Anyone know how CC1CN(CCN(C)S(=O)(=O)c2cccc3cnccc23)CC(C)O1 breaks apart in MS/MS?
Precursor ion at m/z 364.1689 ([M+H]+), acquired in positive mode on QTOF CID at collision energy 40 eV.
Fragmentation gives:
mzs <- c(84.0813, 100.0764, 114.0915, 124.1125, 128.0497, 128.1073, 142.1230, 144.0445, 146.0605, 156.0560, 192.0115, 249.0696)
intensities <- c(195, 51, 48, 89, 667, 462, 1000, 136, 53, 131, 305, 283)
CCS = 185.2
